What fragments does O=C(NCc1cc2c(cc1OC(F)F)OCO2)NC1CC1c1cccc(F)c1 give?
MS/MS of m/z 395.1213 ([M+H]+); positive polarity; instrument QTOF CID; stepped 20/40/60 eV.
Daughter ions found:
152.0875 100
151.0393 94
201.0362 51
109.0454 30
135.0609 23
153.0350 16
115.0548 10
178.0503 8
133.0452 5
97.0453 5
77.0393 4
121.0290 3
CCS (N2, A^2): 187.4
